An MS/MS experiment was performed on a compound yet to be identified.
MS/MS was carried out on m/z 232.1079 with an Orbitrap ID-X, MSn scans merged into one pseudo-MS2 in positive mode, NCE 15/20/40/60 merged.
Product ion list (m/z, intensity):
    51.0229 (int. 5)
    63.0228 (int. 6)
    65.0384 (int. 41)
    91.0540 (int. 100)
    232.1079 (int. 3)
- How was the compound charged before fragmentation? [M+H]+
- exact_mass_neutral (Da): 231.1008
- Determine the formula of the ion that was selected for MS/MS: C12H14N3O2+
- Determine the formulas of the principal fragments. 91.0540 C7H7+
- Fragment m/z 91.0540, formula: C7H7+
- Interpret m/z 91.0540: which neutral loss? C5H7N3O2
- Any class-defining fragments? 91.0540 = benzyl/tropylium
- What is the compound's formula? C12H13N3O2
- Total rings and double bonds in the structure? 8
- State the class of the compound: Benzenoids > Benzene and substituted derivatives
- Functional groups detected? amide, benzene ring
- Known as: isocarboxazid
- In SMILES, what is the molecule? N(Cc1ccccc1)NC(=O)c1cc(C)on1
